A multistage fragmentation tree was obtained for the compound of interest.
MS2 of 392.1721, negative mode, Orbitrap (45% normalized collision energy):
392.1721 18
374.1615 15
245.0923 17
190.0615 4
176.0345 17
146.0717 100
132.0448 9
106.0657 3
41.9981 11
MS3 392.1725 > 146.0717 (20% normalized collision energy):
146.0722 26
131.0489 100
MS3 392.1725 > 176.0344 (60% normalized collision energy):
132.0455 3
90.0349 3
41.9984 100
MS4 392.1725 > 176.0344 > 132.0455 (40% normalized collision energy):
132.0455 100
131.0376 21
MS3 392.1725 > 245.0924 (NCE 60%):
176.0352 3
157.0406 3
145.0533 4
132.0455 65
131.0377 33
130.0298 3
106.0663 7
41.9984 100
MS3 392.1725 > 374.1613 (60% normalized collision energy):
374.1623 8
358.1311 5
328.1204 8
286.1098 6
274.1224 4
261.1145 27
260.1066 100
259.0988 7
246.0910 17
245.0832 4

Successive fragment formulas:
C21H22N5O3- -(C13H14N2O3)-> C8H8N3-
C21H22N5O3- -(C8H9N3)-> C13H13N2O3-
C21H22N5O3- -(H2O)-> C21H20N5O2-
Adduct: [M-H]-
Formula: C21H23N5O3
Smiles: n1cc(C(=O)Nc2cccc(C(=O)N3CCOCC3)c2C)cc2c(C)nn(C)c12
